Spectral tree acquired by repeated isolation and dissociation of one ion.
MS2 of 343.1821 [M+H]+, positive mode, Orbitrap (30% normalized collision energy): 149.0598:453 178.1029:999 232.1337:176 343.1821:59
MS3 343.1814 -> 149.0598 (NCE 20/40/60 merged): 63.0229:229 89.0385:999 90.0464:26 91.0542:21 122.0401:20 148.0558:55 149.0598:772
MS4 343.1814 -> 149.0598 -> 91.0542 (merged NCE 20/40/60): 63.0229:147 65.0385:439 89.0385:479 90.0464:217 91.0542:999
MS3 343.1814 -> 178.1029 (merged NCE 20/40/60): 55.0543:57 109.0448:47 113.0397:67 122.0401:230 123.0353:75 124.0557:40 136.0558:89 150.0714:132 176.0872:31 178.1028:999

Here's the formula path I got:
C20H24FN2O2+ -(C11H15FN2)-> C9H9O2+ -(C2H2O2)-> C7H7+
C20H24FN2O2+ -(C9H11NO2)-> C11H13FN+
Which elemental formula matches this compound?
C20H23FN2O2
Give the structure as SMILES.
COCc1ccc(C(=O)NC2CCCN(c3ccccc3F)C2)cc1
